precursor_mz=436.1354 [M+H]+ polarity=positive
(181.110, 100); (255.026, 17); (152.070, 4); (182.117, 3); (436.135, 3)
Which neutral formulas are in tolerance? C20H25N3O4S2 (-1.2 ppm), C16H22FN3O10 (-1.8 ppm), C16H28ClF2NO6S (-2.9 ppm), C17H26NO10P (-3.0 ppm), C14H30ClN3O6S2 (+3.8 ppm); 108 CHNOPSFCl formulas within 5 ppm. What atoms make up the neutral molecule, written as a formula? C20H25N3O4S2. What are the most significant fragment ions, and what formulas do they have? 255.026 C10H11N2O2S2+; 181.110 C10H15NO2+; 152.070 C8H10NO2+. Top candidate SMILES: CCOc1ccc(OCC)c(NS(=O)(=O)c2c(C)sc(C)c2-c2cc(C)[nH]n2)c1. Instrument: Orbitrap ID-X. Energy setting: 20% (normalized).
